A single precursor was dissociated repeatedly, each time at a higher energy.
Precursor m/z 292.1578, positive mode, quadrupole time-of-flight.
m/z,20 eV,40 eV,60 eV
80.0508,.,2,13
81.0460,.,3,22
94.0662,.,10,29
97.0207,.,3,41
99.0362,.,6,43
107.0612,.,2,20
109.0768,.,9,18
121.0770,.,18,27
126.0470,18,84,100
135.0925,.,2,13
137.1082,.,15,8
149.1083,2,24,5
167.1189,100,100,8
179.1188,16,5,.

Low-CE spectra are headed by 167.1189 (C9H15N2O+); high-CE spectra are headed by 126.0470 (C5H5FN3+).
Precursor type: [M+H]+. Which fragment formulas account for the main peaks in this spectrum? 179.1188 C10H15N2O+, 167.1189 C9H15N2O+, 126.0470 C5H5FN3+, 99.0362 C4H4FN2+, 97.0207 C4H2FN2+. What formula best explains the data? C14H18FN5O. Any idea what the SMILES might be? CCn1cc(C2OCCC2CNc2ncc(F)cn2)cn1. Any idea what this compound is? rac-N-{[(2R,3S)-2-(1-ethyl-1H-pyrazol-4-yl)oxolan-3-yl]methyl}-5-fluoropyrimidin-2-amine.
